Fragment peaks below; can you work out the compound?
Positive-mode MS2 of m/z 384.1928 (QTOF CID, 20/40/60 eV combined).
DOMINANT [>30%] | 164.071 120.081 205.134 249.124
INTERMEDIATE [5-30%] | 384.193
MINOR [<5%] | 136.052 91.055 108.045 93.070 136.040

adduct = [M+H]+
neutral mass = 383.1845
formula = C21H25N3O4
rdbe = 11
groups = amide, tertiary amine, benzene ring
smiles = CCN(CC(=O)Nc1ccc(C)cc1)CC(=O)Nc1ccc2c(c1)OCCO2
